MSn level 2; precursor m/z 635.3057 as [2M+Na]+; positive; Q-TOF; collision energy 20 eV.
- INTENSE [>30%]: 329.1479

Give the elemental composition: C16H22N2O4
Key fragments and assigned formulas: 329.1479 C16H22N2NaO4+
